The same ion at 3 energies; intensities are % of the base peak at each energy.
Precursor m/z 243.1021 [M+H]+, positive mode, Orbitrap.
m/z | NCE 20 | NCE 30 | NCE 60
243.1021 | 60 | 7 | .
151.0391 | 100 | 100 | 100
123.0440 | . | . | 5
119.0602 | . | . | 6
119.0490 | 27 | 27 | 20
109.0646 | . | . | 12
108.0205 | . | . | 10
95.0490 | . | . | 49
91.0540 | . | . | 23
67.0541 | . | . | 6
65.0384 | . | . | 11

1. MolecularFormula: C15H14O3
2. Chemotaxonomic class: Benzenoids > Benzene and substituted derivatives > Benzophenones
3. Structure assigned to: Mexenone
4. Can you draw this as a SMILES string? COc1ccc(C(=O)c2ccc(C)cc2)c(O)c1
